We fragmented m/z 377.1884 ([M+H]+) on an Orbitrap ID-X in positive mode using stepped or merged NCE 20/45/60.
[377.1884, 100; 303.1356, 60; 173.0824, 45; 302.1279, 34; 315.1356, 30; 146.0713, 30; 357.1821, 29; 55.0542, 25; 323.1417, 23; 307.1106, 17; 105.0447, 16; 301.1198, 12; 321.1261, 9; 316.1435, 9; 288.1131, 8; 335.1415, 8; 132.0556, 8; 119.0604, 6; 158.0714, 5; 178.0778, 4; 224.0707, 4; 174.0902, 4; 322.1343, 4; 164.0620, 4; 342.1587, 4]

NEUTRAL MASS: 376.1812
FORMULA: C21H21FN6
SMILES: Fc1c(Nc2ccc(-c3cn(C)cn3)cn2)cc2c(ncn2CC2CC2)c1C
